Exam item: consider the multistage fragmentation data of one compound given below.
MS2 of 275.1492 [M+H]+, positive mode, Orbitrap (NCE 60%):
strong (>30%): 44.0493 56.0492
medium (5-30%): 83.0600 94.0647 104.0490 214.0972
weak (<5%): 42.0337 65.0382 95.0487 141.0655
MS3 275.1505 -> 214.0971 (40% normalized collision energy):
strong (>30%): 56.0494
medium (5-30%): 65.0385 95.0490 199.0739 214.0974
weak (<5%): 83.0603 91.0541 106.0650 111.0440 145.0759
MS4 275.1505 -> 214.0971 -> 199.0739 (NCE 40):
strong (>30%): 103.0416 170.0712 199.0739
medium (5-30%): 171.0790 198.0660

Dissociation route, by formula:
C14H19N4O2+ -(C2H7NO)-> C12H12N3O+ -(CH3)-> C11H9N3O+
- Identify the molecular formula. C14H18N4O2
- Elucidated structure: CNCC(=O)Nc1c(C)n(C)n(-c2ccccc2)c1=O
